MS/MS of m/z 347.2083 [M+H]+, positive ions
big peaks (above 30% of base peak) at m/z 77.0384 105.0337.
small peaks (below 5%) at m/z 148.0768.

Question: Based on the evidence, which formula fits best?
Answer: C18H26N4O3
Question: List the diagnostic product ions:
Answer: 105.0337 = benzoyl, 77.0384 = phenyl
Question: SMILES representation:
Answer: CC(C)(C)NC(=O)NC(=O)CN1CCN(C(=O)c2ccccc2)CC1
Question: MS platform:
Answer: Bruker timsTOF Pro 2
Question: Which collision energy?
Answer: 60 eV
Question: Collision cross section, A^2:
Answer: 194.7
